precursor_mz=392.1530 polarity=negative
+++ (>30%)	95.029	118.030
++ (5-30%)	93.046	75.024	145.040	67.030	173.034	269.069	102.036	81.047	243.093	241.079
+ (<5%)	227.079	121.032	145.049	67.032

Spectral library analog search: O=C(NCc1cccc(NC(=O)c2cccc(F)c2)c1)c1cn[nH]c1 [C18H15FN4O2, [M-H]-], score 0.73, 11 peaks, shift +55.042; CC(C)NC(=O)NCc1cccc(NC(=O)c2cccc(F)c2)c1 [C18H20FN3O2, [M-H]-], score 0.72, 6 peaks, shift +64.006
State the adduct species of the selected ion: [M-H]-
Calculate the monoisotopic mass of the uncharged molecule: 393.1601
Molecular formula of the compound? C21H20FN5O2
Top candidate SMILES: O=C(Nc1cccc(CNC(=O)N2CCn3cncc3C2)c1)c1cccc(F)c1
Instrument: Bruker timsTOF Pro 2
CE: 60 eV
Collision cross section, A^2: 195.1
